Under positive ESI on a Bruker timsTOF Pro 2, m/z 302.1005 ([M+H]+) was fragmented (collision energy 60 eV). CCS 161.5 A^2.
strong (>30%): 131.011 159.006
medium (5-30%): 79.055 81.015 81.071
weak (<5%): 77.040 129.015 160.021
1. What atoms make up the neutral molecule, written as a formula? C14H14F3NO3
2. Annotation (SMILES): c1(F)ccc(C(=O)NC2CCC(C(=O)O)CC2)c(F)c1F
